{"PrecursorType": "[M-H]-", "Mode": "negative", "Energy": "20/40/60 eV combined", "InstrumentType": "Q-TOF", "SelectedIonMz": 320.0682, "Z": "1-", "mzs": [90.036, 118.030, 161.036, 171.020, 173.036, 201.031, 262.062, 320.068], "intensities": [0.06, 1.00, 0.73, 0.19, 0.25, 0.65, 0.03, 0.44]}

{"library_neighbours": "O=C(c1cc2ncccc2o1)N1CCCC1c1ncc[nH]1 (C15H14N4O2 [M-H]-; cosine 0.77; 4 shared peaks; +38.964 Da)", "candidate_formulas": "C17H11N3O4 (+1.6 ppm), C14H12FN3O5 (-1.9 ppm), C10H22ClFNO3PS (+7.5 ppm); 71 CHNOPSFCl formulas within 10 ppm", "formula": "C17H11N3O4", "fragments": "201.031 C10H5N2O3-; 173.036 C9H5N2O2-; 171.020 C9H3N2O2-; 161.036 C8H5N2O2-; 118.030 C7H4NO-; 90.036 C6H4N-", "smiles": "N#Cc1ccc(OCC(=O)Nc2cccc3c2C(=O)NC3=O)cc1"}
